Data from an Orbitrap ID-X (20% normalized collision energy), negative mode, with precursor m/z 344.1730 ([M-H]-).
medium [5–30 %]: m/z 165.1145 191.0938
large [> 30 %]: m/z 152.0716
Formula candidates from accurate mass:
C17H23N5O3 (+0.5 ppm), C10H29ClN7O2P (-1.8 ppm), C14H27ClF3N3O (+2.3 ppm), C16H27NO7 (+4.4 ppm); 19 CHNOPSFCl formulas within 5 ppm
Q: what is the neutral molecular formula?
C17H23N5O3
Precursor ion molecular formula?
C17H22N5O3-
Assign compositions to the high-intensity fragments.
191.0938 C9H11N4O-; 165.1145 C8H13N4-; 152.0716 C8H10NO2-
Translate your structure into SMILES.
COc1cc(NC(=O)Nc2c(C)nc(N(C)C)nc2C)cc(OC)c1
